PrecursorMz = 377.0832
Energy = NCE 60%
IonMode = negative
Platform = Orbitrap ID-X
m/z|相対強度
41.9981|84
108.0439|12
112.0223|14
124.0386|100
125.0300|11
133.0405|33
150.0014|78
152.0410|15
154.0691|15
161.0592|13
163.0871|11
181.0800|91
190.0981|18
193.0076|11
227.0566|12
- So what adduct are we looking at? [M-H]-
- Which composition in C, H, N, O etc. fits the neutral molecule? C17H19ClN4O2S
- Molecular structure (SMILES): CCN1CCc2c(sc(NC(=O)Nc3ccc(Cl)cc3)c2C(N)=O)C1
- Which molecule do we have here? PROTO-1
